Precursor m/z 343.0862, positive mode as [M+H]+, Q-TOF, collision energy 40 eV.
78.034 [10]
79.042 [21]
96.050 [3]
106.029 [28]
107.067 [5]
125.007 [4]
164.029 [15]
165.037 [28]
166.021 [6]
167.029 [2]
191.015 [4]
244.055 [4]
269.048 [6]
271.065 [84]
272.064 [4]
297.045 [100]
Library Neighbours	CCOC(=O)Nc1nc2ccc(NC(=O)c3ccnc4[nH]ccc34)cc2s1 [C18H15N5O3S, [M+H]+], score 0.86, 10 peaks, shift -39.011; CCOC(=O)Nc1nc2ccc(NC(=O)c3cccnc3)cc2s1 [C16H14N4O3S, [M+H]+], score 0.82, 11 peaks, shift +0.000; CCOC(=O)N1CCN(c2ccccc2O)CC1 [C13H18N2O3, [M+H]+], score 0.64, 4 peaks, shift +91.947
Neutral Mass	342.0787
Formula	C16H14N4O3S
Smiles	CCOC(=O)Nc1nc2ccc(NC(=O)c3ccncc3)cc2s1
